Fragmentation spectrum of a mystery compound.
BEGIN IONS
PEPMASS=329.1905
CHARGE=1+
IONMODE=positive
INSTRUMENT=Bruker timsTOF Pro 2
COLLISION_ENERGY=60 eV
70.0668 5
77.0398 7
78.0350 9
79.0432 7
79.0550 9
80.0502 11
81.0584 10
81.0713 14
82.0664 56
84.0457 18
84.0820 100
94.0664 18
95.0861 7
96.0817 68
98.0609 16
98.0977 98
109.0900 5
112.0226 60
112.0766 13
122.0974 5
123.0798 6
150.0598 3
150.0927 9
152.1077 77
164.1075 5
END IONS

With [M+H]+ as the ion type, we get M = 329.1905 - 1.0073 = 328.1832.
Candidate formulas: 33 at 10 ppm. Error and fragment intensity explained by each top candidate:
C16H26ClFN4 +0.7 ppm, 82%
C14H22F2N6O +2.8 ppm, 90%
C16H28N2O3S +3.5 ppm, 98%
C14H25FN6S -4.0 ppm, 90%
C13H24N6O4 -8.2 ppm, 89%
For C16H28N2O3S, m/z 112.0226 corresponds to C5H6NS+; C14H22F2N6O offers no such fragment.
The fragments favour C16H28N2O3S (+3.5 ppm; RDBE 4).
Interpretation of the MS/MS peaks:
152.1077 C9H14NO+, loss of C7H15NO2S
112.0226 C5H6NS+, loss of C11H23NO3
98.0977 C6H12N+, loss of C10H17NO3S
96.0817 C6H10N+, loss of C10H19NO3S
84.0820 C5H10N+, loss of C11H19NO3S; tetrahydropyridinium (piperidine type)
Suggested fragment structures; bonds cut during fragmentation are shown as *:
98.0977 *N1CCC(=C)CC1
96.0817 *N1CCC(=C)CC1
84.0820 *C1CCN(*)CC1
We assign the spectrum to 1-(butane-1-sulfonyl)-4-(4-methylidenepiperidine-1-carbonyl)piperidine, formula C16H28N2O3S, SMILES C1(=C)CCN(C(=O)C2CCN(S(=O)(=O)CCCC)CC2)CC1.
Alternative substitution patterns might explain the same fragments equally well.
